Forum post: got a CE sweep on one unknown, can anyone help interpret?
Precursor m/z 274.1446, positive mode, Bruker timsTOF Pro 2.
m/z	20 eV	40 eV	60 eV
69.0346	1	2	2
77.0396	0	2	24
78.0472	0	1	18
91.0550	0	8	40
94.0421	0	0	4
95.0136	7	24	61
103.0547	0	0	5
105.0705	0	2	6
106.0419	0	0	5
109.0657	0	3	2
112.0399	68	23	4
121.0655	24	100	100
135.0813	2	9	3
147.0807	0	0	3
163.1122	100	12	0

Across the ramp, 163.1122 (C11H15O+) is the base peak at the low end and 121.0655 (C8H9O+) at the high end.
adduct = [M+H]+
formula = C16H19NO3
smiles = COc1ccc(CC(C)(C)NC(=O)c2ccoc2)cc1
